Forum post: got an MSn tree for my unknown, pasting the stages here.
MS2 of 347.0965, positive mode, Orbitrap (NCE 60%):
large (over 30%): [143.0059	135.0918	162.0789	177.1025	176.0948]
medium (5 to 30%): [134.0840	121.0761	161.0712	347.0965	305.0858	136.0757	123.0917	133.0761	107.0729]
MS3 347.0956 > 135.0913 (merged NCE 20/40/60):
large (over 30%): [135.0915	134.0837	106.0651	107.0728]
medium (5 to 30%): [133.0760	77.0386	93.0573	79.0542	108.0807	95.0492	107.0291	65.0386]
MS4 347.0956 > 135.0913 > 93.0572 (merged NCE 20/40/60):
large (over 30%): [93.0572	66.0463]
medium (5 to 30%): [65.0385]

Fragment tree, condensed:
C18H17ClFN2O2+ -(C10H6ClFO2)-> C8H11N2+ -(C2H4N)-> C6H7N+
Adduct	[M+H]+
Formula	C18H16ClFN2O2
Name	2-(2-CHLORO-6-FLUOROPHENYL)-N-(1-METHYL-2-OXO-1,2,3,4-TETRAHYDROQUINOLIN-6-YL)ACETAMIDE
Smiles	CN1C(=O)CCc2cc(NC(=O)Cc3c(F)cccc3Cl)ccc21
